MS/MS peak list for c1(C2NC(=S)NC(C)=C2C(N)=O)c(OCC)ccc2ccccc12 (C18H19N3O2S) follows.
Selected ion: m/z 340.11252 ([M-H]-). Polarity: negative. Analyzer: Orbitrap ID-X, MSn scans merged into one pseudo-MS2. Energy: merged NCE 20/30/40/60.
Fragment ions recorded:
m, 5-30%:
41.99827 [CNO-]
s, above 30% of base peak:
57.97536 [CNS-],168.02304 [C6H6N3OS-],125.01785 [C5H5N2S-]
